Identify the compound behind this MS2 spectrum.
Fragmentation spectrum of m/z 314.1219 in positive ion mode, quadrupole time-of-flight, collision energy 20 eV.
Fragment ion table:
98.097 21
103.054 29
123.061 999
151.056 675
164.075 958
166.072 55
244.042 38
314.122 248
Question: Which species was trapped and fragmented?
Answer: [M+H]+
Question: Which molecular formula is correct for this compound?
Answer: C15H20FNO3S
Question: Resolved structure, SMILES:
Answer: c1c(F)cccc1CCC(=O)N1CCS(=O)(=O)C(C)(C)C1
Question: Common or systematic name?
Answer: 4-[3-(3-fluorophenyl)propanoyl]-2,2-dimethyl-1lambda6-thiomorpholine-1,1-dione
